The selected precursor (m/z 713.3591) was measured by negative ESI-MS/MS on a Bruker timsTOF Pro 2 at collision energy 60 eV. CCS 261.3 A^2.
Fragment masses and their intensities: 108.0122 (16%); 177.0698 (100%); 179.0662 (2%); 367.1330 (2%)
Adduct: [2M-H]-
Neutral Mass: 357.1835
Formula: C15H27N5O3S
Smiles: C(C)CCn1ncc(NC(=O)N2CCC(S(=O)(=O)NCC)C2)c1C
